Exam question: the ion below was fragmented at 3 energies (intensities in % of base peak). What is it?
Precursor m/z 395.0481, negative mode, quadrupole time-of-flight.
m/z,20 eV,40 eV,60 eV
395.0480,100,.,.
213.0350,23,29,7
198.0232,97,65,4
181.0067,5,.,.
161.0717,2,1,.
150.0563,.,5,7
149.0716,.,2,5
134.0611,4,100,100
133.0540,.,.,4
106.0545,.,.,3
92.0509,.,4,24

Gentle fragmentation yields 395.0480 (C17H16ClN2O5S-) as the main ion, while stronger fragmentation makes 134.0611 (C8H8NO-) the main ion.
Precursor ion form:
[M-H]-
Fragment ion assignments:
198.0232 C8H8NO3S-, 134.0611 C8H8NO-, 92.0509 C6H6N-
Give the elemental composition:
C17H17ClN2O5S
Structure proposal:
CC(=O)Nc1ccc(S(=O)(=O)NC(Cc2ccc(Cl)cc2)C(=O)O)cc1
